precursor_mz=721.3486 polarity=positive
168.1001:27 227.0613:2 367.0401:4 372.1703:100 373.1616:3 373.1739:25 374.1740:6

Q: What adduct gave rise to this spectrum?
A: [2M+Na]+
Q: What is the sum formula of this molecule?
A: C18H24FN3O3
Q: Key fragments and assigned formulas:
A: 168.1001 C7H15NNaO2+
Q: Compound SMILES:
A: c1(CCNC(=O)N2CCOCC2CC(C)O)c[nH]c2cc(F)ccc12
Q: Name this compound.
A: N-[2-(6-fluoro-1H-indol-3-yl)ethyl]-3-(2-hydroxypropyl)morpholine-4-carboxamide
Q: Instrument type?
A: Bruker timsTOF Pro 2
Q: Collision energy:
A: 60 eV
Q: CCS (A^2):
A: 252.3
